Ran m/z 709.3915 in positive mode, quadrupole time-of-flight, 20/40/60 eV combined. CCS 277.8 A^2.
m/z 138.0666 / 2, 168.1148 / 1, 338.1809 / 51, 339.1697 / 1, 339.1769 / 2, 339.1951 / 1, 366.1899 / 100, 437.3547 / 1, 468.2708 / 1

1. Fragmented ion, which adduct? [2M+Na]+
2. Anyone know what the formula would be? C18H25N5O2
3. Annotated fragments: 366.1899 C18H25N5NaO2+
4. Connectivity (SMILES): CC(OC1CCCCCC1)C(=O)NCc1ccc(-c2nnn[nH]2)cc1
5. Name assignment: 2-(cycloheptyloxy)-N-{[4-(1H-1,2,3,4-tetrazol-5-yl)phenyl]methyl}propanamide
